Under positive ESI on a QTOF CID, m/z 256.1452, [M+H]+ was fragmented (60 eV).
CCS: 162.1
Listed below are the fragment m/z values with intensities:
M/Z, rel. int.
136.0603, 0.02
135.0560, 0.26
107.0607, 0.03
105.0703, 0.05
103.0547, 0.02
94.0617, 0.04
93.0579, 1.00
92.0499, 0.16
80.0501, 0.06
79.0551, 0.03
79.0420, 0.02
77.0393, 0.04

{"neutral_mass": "255.1372", "fragments": "135.0560 C7H7N2O+, 105.0703 C8H9+, 93.0579 C6H7N+, 92.0499 C6H6N+, 80.0501 C5H6N+", "diagnostic_ions": "77.0393 = phenyl", "formula": "C15H17N3O", "groups": "urea, benzene ring, pyridine", "smiles": "Cc1ccc(CNC(=O)NCc2cccnc2)cc1"}
